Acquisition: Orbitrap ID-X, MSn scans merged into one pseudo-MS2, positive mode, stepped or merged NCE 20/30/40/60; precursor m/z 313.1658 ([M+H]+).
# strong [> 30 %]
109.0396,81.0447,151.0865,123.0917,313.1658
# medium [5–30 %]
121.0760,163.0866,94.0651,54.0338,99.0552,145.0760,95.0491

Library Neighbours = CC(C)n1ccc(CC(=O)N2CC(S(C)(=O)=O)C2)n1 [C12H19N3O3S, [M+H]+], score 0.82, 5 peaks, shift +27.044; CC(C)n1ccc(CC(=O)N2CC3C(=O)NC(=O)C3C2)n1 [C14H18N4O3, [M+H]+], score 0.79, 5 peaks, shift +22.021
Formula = C17H20N4O2
Precursor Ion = C17H21N4O2+
Smiles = CC(C)n1ccc(CC(=O)N2CCC(=O)Nc3ccccc32)n1
